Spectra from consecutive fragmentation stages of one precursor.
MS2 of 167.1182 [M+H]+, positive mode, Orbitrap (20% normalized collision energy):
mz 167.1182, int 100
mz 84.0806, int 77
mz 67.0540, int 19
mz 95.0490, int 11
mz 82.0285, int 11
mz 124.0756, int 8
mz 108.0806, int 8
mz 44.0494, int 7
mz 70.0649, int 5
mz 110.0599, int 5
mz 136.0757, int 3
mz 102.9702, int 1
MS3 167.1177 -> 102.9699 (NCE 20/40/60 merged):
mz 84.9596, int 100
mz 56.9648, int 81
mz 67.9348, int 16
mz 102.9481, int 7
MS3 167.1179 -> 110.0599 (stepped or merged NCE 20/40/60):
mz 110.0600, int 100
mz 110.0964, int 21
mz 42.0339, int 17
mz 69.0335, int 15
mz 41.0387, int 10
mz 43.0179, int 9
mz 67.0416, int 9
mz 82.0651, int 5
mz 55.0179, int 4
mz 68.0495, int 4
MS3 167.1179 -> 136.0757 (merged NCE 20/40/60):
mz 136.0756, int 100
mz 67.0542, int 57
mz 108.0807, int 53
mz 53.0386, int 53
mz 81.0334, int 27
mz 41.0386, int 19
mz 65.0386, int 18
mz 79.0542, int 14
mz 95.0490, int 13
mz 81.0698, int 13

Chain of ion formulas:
C9H15N2O+ -(C3H7N)-> C6H8NO+
C9H15N2O+ -(CH5N)-> C8H10NO+
What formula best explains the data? C9H14N2O. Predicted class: Amines. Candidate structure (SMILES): c1(C2CCCN2C)cc(C)no1.
